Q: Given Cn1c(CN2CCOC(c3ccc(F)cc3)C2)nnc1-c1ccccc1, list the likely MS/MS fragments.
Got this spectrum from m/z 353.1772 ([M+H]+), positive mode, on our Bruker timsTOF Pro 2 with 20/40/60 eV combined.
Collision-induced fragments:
109.045:18;
123.061:11;
135.055:14;
136.057:9;
160.088:29;
164.088:26;
194.099:92;
353.179:100
